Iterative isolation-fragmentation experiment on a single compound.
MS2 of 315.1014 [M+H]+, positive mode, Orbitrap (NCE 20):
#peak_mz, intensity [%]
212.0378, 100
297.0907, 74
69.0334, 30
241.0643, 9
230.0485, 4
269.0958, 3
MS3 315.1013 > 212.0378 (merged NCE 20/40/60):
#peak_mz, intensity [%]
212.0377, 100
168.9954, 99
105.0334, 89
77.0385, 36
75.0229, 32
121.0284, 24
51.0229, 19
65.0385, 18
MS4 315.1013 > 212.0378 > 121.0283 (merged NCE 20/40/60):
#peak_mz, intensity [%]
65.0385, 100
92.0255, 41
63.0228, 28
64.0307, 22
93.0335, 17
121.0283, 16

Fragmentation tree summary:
C13H19N2O5S+ -(C4H9NO2)-> C9H10NO3S+
Molecular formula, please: C13H18N2O5S. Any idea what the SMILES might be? CC(CNC(=O)c1cccc(S(=O)(=O)N(C)C)c1)C(=O)O.
